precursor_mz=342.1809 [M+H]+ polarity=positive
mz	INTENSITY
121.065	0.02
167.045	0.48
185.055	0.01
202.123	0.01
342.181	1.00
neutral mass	341.1739
formula	C19H23N3O3
fragments	167.045 C7H7N2O3+
smiles	COc1ncnc(OC)c1C(=O)N1CCC(Cc2ccccc2)CC1
instrument	Orbitrap ID-X
collision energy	NCE 20%
